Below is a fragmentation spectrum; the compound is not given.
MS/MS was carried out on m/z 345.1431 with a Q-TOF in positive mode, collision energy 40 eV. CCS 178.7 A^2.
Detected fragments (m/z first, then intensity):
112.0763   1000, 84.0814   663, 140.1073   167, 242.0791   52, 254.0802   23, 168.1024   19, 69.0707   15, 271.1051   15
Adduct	[M+H]+
Formula	C16H19F3N2O3
Groups	amide, phenol, benzene ring, piperidine, trifluoromethyl
Smiles	CCC(=O)N1CCCC(C(=O)Nc2cc(C(F)(F)F)ccc2O)C1
